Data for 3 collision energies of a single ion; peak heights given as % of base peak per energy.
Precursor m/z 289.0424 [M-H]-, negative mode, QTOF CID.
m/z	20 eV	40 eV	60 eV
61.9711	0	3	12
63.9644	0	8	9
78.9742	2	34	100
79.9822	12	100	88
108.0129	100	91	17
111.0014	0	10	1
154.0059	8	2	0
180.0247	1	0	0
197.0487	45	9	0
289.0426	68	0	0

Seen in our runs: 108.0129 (C2H6NO2S-) tops the low-energy scan, 78.9742 (HNO2S-) tops the high-energy scan.
Q: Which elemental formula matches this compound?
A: C11H15ClN2O3S
Q: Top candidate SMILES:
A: CCS(=O)(=O)NCCNC(=O)c1ccc(Cl)cc1
